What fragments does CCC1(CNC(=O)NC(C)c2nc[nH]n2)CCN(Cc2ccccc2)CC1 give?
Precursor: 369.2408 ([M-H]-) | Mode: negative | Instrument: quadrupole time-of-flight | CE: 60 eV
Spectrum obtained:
(68.0266, 10); (94.0414, 10); (111.0684, 100)
